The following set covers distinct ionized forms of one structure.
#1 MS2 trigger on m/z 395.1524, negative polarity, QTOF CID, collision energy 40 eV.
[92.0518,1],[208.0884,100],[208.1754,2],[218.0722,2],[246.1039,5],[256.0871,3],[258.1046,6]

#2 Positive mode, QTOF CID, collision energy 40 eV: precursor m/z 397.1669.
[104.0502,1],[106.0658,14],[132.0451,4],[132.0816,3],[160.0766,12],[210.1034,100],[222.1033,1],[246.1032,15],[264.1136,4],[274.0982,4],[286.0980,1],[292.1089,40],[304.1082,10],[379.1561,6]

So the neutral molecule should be 396.1597 from 395.1524 as [M-H]-, 396.1596 from 397.1669 as [M+H]+.
State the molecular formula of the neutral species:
C24H20N4O2
Formula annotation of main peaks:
from the [M+H]+ precursor, 292.1089 C17H14N3O2+; 246.1032 C16H12N3+; 210.1034 C13H12N3+; 160.0766 C10H10NO+; 106.0658 C7H8N+
Assigned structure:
O=C(Nc1ccccc1-c1nc2ccccc2[nH]1)C1CC(=O)N(c2ccccc2)C1
